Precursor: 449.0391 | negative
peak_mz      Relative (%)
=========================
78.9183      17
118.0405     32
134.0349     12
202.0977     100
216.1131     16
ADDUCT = [M+Cl]-
FORMULA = C19H19BrN4O2
FRAGMENTS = 202.0977 C11H12N3O-, 118.0405 C6H4N3-, 78.9183 Br-
DIAGNOSTIC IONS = 78.9183 = bromide
NAME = N-(4-BROMOPHENYL)-2-{3-CYCLOPENTYL-2-OXO-1H,2H,3H-IMIDAZO[4,5-B]PYRIDIN-1-YL}ACETAMIDE
SMILES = C1(n2c(=O)n(CC(=O)Nc3ccc(Br)cc3)c3cccnc32)CCCC1
INSTRUMENT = Orbitrap ID-X
COLLISION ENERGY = NCE 60%
